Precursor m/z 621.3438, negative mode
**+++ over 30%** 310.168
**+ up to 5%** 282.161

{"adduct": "[2M-H]-", "neutral_mass": "311.1746", "formula": "C17H21N5O", "fragments": "310.168 C17H20N5O-", "groups": "amide, benzene ring, pyrrolidine", "smiles": "O=C(N1CCC(c2nn[nH]n2)C1)C1(c2ccccc2)CCCC1", "instrument": "Bruker timsTOF Pro 2", "collision_energy": "40 eV", "ccs": "241.3"}
